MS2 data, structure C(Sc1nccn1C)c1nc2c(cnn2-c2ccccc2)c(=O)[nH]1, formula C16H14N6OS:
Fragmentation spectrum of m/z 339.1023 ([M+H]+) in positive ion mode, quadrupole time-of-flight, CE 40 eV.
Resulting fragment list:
BEGIN PEAKS
114.025 (1.00)
198.067 (0.98)
257.050 (0.29)
226.086 (0.26)
83.061 (0.19)
225.078 (0.14)
186.067 (0.14)
196.051 (0.11)
306.123 (0.07)
170.072 (0.07)
113.018 (0.06)
195.067 (0.06)
143.061 (0.05)
144.046 (0.05)
184.051 (0.05)
168.057 (0.05)
339.103 (0.04)
116.050 (0.04)
127.033 (0.03)
182.073 (0.03)
END PEAKS
